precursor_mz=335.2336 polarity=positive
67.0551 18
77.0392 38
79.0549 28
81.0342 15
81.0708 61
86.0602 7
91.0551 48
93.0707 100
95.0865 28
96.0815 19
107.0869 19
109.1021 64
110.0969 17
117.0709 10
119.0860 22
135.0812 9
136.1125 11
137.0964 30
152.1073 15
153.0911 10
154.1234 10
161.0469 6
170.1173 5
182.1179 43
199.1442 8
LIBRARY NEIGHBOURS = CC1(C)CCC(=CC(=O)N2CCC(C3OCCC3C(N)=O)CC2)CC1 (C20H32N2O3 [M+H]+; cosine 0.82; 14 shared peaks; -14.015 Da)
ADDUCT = [M+H]+
NEUTRAL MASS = 334.2256
FORMULA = C19H30N2O3
GROUPS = amide, piperidine
SMILES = CC1CCC(=CC(=O)N2CCC(C3OCCC3C(N)=O)CC2)CC1
NAME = (2R,3S)-2-{1-[2-(4-methylcyclohexylidene)acetyl]piperidin-4-yl}oxolane-3-carboxamide
INSTRUMENT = Bruker timsTOF Pro 2
COLLISION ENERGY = 60 eV
CCS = 186.4
